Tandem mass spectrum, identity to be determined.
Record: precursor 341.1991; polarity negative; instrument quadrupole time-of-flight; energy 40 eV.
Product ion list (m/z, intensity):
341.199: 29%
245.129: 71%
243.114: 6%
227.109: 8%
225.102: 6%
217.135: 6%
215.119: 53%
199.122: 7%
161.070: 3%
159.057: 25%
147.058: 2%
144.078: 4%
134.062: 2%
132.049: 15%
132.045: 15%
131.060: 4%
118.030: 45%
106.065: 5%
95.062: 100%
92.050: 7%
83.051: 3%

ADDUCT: [M-H]-
NEUTRAL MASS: 342.2056
PRECURSOR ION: C19H25N4O2-
FRAGMENTS: 245.129 C14H17N2O2-, 217.135 C13H17N2O-, 215.119 C13H15N2O-, 159.057 C9H7N2O-, 132.045 C8H6NO-, 118.030 C7H4NO-, 95.062 C5H7N2-, 92.050 C6H6N-
FORMULA: C19H26N4O2
RDBE: 9
GROUPS: amide, alcohol, tertiary amine, benzene ring, piperidine, pyrazole
SMILES: Cc1cc(C(=O)Nc2cccc(CN3CCC(CO)CC3)c2)n(C)n1
